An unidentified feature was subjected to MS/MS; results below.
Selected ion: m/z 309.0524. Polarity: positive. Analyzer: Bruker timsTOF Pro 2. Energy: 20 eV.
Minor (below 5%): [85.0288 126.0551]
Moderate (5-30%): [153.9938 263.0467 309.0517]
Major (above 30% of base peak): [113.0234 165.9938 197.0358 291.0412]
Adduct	[M+H]+
Formula	C11H11F3N2O3S
Smiles	C1(C(=O)N(C)Cc2nc(C(F)(F)F)cs2)CC1C(=O)O
